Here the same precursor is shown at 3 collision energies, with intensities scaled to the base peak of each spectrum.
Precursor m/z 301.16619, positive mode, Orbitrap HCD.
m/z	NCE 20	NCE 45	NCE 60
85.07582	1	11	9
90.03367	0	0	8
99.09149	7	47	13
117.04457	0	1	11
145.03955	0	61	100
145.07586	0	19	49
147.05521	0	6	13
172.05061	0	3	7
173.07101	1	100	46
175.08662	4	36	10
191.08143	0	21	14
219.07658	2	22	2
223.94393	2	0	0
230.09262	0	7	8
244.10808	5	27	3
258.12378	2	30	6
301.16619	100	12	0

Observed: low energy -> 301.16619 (C16H21N4O2+) base peak; high energy -> 145.03955 (C8H5N2O+) base peak.
adduct: [M+H]+
formula: C16H20N4O2
name: 1-ETHYL-3-(4-METHYLPIPERAZINE-1-CARBONYL)-1,2-DIHYDROQUINOXALIN-2-ONE
smiles: CCn1c(=O)c(C(=O)N2CCN(C)CC2)nc2ccccc21
